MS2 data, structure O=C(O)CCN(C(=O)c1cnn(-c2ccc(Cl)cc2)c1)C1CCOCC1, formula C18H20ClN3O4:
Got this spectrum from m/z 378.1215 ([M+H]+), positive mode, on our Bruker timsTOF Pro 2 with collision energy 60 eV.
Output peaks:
111.0003 (0.21)
123.0000 (0.07)
138.0111 (0.20)
142.0533 (0.27)
149.0158 (0.06)
150.0114 (0.34)
163.0067 (0.10)
170.0483 (0.09)
177.0224 (0.12)
178.0063 (0.16)
179.0012 (0.05)
205.0172 (1.00)
CCS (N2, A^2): 190.9
